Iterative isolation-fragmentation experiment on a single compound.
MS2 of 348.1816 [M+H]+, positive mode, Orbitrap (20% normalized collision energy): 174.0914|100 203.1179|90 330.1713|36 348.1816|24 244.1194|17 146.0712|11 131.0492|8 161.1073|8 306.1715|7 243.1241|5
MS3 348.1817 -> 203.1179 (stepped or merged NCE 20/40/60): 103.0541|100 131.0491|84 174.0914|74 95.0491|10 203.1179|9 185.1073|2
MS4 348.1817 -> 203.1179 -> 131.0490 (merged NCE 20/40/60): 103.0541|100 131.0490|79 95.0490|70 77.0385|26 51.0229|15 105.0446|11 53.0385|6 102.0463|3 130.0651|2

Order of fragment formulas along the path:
C20H22N5O+ -(C8H7N3)-> C12H15N2O+ -(C3H8N2)-> C9H7O+
1. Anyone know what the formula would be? C20H21N5O
2. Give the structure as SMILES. O=C1CC(c2ccccc2)N(Cc2ncnn2-c2ccccc2)CCN1
